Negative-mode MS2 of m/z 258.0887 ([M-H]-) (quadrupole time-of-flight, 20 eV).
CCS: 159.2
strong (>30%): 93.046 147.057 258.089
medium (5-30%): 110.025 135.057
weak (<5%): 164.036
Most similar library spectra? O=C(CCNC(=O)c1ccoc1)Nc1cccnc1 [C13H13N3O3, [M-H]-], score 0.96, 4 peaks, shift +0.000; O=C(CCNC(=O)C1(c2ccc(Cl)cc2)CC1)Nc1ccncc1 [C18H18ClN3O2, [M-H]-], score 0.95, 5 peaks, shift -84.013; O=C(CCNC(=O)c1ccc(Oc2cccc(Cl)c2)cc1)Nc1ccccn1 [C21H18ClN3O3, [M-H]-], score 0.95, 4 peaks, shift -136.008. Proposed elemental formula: C13H13N3O3. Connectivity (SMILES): O=C(CCNC(=O)c1ccoc1)Nc1ccncc1.
